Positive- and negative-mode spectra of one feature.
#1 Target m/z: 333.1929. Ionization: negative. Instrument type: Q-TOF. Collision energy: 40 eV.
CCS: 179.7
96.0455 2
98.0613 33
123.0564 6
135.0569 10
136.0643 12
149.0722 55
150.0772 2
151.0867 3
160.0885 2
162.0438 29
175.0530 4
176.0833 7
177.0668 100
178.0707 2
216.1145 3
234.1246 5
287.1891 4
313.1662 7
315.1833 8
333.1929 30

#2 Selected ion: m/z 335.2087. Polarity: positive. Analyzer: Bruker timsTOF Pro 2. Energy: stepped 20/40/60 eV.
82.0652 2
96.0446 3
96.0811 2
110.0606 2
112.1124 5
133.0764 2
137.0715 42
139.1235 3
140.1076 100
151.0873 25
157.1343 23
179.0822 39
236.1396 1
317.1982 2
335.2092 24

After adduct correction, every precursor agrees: 334.2002 from 333.1929 as [M-H]-; 334.2014 from 335.2087 as [M+H]+.
Empirical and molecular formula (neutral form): C17H26N4O3
Annotated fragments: from the [M+H]+ precursor, 179.0822 C9H11N2O2+; 157.1343 C8H17N2O+; 151.0873 C8H11N2O+; 140.1076 C8H14NO+; 137.0715 C7H9N2O+
Elucidated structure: Cc1nc(C)c(CCC(=O)NCC(C)N2CCCCC2=O)c(=O)[nH]1
